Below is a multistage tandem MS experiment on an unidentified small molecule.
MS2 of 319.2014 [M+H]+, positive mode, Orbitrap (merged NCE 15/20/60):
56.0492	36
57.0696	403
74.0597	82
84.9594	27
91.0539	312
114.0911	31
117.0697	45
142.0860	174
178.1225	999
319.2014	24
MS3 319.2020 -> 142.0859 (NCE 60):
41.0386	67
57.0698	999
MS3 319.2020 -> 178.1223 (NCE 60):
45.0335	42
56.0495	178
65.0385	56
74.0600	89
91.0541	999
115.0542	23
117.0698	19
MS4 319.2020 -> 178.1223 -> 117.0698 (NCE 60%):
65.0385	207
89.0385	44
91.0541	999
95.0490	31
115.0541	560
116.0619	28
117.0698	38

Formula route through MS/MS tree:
C18H27N2O3+ -(C11H15NO)-> C7H12NO2+
C18H27N2O3+ -(C7H11NO2)-> C11H16NO+ -(C2H7NO)-> C9H9+
{"formula": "C18H26N2O3", "smiles": "CC(C)(C)C(=O)NCC(=O)N1CCOC(Cc2ccccc2)C1"}
